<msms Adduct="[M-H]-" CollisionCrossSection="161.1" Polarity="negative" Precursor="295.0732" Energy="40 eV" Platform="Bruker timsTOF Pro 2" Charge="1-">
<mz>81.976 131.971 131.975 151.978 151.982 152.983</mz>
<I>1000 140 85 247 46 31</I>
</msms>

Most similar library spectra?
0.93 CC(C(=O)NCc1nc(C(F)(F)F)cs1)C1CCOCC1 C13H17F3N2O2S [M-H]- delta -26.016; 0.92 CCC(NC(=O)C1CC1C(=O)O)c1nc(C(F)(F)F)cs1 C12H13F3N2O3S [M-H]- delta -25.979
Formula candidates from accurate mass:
C11H15F3N2O2S (-0.5 ppm), C16H18ClFS (+1.0 ppm), C19H11F3 (-2.7 ppm), C7H15F3N2O7 (-9.0 ppm); 49 CHNOPSFCl formulas within 10 ppm
Composition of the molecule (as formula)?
C11H15F3N2O2S
Precursor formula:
C11H14F3N2O2S-
For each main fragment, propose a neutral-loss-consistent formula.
151.978 C4HF3NS-, 131.971 C4F2NS-, 81.976 C3NS-
Write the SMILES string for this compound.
CCC(NC(=O)C(C)OC)c1nc(C(F)(F)F)cs1
Name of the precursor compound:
2-methoxy-N-{1-[4-(trifluoromethyl)-1,3-thiazol-2-yl]propyl}propanamide
